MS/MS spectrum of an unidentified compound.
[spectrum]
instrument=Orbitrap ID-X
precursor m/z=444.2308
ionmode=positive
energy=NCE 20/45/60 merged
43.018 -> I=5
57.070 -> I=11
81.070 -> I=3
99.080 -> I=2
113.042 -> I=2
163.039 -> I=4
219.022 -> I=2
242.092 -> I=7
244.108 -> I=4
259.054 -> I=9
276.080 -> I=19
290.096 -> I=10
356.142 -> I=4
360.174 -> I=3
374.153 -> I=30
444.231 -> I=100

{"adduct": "[M+H]+", "neutral_mass": "443.2243", "precursor_ion": "C24H34N3O3S+", "fragments": "374.153 C19H24N3O3S+, 276.080 C13H14N3O2S+, 57.070 C4H9+", "diagnostic_ions": "57.070 = butyl cation", "formula": "C24H33N3O3S", "rdbe": "10", "groups": "amide, ketone, thioether, benzene ring, pyrrolidine, pyrimidine", "smiles": "CCCCCn1c(SCC(=O)C(C)(C)C)nc2cc(C(=O)N3CCCC3)ccc2c1=O"}
